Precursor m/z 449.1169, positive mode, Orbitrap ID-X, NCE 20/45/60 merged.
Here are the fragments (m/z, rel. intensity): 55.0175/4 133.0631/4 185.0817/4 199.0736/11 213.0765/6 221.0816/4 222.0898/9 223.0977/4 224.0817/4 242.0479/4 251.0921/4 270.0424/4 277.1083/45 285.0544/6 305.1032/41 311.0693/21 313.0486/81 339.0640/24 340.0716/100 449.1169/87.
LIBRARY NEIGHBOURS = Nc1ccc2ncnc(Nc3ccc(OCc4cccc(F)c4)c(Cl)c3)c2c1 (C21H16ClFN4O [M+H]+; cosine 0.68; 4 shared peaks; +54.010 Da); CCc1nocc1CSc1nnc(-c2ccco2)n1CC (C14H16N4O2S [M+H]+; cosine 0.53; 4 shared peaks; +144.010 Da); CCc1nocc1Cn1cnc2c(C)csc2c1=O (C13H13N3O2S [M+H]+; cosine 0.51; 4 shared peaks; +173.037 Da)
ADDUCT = [M+H]+
CANDIDATE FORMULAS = C15H19F6N4O3P (-0.6 ppm), C24H18ClFN4O2 (-1.4 ppm), C11H22ClF5N6O3S (+3.0 ppm), C18H22F2N2O7S (-4.4 ppm), C12H21F5N2O10 (-4.5 ppm); 161 CHNOPSFCl formulas within 5 ppm
FORMULA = C24H18ClFN4O2
PRECURSOR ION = C24H19ClFN4O2+
FRAGMENTS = 340.0716 C17H13ClN4O2+, 313.0486 C15H10ClN4O2+, 277.1083 C16H13N4O+
CLASS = Benzodiazines
NAME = Allitinib
SMILES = C=CC(=O)Nc1ccc2ncnc(Nc3ccc(OCc4cccc(F)c4)c(Cl)c3)c2c1
